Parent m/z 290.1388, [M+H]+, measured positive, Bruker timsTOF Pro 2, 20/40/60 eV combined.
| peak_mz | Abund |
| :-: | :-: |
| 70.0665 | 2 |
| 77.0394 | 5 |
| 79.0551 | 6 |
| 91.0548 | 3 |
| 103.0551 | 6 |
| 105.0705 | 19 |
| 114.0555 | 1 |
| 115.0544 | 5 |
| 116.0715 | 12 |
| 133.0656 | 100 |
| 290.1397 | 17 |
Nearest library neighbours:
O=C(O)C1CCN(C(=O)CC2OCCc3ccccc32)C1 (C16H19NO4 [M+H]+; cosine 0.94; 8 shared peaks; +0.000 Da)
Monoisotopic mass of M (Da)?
289.1314
Molecular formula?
C16H19NO4
Which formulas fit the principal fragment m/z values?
133.0656 C9H9O+; 116.0715 C5H10NO2+; 105.0705 C8H9+; 103.0551 C8H7+; 79.0551 C6H7+
Which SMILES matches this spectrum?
O=C(O)C1CCCN1C(=O)CC1OCCc2ccccc21
